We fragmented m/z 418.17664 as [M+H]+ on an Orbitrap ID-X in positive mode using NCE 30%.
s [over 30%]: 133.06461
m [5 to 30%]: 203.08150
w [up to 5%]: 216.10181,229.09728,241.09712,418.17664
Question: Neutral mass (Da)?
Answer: 417.1689
Question: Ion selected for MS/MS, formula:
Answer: C24H24N3O4+
Question: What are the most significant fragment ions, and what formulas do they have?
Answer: 241.09712 C14H13N2O2+; 216.10181 C13H14NO2+; 203.08150 C11H11N2O2+; 133.06461 C9H9O+
Question: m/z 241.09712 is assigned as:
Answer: C14H13N2O2+
Question: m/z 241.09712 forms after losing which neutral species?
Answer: C10H11NO2
Question: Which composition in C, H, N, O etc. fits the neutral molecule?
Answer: C24H23N3O4
Question: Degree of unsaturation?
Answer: 15
Question: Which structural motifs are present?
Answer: amide; methoxy; benzene ring
Question: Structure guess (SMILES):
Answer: O=C(C1OCCc2ccccc21)N1CC(n2nc(-c3ccccc3OC)ccc2=O)C1
